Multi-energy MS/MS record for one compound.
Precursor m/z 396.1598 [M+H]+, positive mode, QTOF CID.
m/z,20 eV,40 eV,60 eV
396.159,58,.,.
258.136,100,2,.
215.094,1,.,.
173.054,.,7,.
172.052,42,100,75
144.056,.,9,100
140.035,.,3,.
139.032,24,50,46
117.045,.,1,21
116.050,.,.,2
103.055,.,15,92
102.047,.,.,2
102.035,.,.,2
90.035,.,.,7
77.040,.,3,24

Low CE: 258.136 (C13H16N5O+) most intense. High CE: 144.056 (C8H6N3+) most intense.
Neutral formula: C21H22ClN5O. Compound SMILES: CC(c1ccccc1Cl)N1CCN(C(=O)c2ccc(-c3ncn[nH]3)cc2)CC1.
